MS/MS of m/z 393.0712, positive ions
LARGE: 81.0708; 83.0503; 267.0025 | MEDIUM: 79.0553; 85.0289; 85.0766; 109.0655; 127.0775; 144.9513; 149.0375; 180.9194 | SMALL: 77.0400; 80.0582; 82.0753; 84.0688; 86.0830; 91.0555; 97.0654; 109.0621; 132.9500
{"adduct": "[M+H]+", "neutral_mass": "392.0631", "candidate_formulas": "C15H21ClN2O4S2 (+2.0 ppm), C29H12S (-5.2 ppm), C17H15ClFN4O2P (+8.7 ppm), C9H17F5N2O7S (-9.5 ppm); 220 CHNOPSFCl formulas within 10 ppm", "formula": "C15H21ClN2O4S2", "name": "1-{4-[(5-chlorothiophen-2-yl)sulfonyl]piperazin-1-yl}-3-(oxolan-3-yl)propan-1-one", "smiles": "O=S(=O)(c1ccc(Cl)s1)N1CCN(C(=O)CCC2CCOC2)CC1", "instrument": "Bruker timsTOF Pro 2", "collision_energy": "40 eV", "ccs": "184.2"}
